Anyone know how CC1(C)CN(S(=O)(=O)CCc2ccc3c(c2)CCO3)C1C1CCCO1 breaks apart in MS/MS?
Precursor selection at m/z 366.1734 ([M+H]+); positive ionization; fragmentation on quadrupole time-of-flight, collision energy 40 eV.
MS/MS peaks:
147.0809[999] 139.1121[83] 119.0860[74]
91.0547[73] 97.0652[67] 107.0496[34]
93.0704[33] 132.0573[28] 128.0623[22]
Collision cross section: 175.8
